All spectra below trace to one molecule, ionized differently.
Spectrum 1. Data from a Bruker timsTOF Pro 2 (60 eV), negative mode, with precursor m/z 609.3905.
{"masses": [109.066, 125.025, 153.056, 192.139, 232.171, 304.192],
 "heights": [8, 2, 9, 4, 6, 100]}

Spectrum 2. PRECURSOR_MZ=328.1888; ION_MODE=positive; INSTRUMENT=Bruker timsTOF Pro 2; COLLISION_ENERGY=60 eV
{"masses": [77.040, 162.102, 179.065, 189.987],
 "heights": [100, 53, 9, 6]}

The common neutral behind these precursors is 305.1989 from 609.3905 as [2M-H]-; 305.1996 from 328.1888 as [M+Na]+.
FORMULA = C18H27NO3
FRAGMENTS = from the [M+Na]+ precursor, 77.040 C6H5+
SMILES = C1CN(C(=O)CC2(CC(=O)O)CCC2)CC2(CC=CCC2)C1
